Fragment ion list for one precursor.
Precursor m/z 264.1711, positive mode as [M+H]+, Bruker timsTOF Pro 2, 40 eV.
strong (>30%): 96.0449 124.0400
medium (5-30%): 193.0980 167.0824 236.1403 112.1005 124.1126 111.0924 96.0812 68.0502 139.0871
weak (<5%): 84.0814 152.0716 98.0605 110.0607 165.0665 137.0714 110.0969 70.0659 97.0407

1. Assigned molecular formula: C14H21N3O2
2. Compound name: 1'-(2,4-dimethyl-1,3-oxazole-5-carbonyl)-1,3'-bipyrrolidine
3. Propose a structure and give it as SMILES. Cc1nc(C)c(C(=O)N2CCC(N3CCCC3)C2)o1
